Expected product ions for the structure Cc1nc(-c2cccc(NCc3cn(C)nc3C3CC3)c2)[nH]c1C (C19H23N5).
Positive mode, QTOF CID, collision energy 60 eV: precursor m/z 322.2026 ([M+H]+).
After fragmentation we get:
**major (above 30% of base peak)** 160.100 / 119.061 [C7H7N2+] / 94.066 [C6H8N+]
**moderate (5-30%)** 186.103 [C11H12N3+] / 93.058 [C6H7N+] / 95.062 [C5H7N2+] / 77.039 [C6H5+] / 159.092 [C10H11N2+] / 135.092 [C8H11N2+] / 118.065 [C8H8N+] / 108.081 [C7H10N+]
